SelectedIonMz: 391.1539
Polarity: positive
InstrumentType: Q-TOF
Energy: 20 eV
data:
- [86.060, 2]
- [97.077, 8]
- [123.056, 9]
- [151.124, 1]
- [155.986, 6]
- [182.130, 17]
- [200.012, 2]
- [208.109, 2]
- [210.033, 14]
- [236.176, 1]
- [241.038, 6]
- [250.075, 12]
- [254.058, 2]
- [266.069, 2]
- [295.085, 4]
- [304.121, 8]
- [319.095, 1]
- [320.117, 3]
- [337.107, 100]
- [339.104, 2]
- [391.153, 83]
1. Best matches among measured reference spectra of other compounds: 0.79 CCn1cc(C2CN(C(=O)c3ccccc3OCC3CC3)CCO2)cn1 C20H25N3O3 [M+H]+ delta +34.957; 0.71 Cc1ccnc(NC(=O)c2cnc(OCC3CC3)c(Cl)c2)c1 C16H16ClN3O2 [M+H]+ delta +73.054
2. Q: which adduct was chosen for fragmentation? [M+H]+
3. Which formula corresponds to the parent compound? C19H23ClN4O3
4. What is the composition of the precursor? C19H24ClN4O3+
5. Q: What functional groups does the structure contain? amide; pyridine; morpholine; pyrazole; aryl chloride
6. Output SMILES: CCn1cc(C2CN(C(=O)c3cnc(OCC4CC4)c(Cl)c3)CCO2)cn1
